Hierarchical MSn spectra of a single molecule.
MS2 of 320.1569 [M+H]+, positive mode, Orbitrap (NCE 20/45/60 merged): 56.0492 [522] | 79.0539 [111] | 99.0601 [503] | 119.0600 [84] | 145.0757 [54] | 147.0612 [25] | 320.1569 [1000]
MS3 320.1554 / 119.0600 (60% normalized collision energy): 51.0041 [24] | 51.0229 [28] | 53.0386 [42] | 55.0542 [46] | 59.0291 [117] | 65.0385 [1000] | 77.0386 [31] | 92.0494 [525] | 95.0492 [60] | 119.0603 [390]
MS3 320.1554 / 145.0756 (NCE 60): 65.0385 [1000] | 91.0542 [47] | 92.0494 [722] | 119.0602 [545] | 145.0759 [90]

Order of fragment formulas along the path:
C17H20F2N3O+, minus C10H13F2NO gives C7H7N2+
C17H20F2N3O+, minus C8H11F2NO gives C9H9N2+
1. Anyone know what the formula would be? C17H19F2N3O
2. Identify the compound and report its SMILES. C1C(n2cnc3ccccc32)CN1C(=O)C1CCC(F)(F)CC1
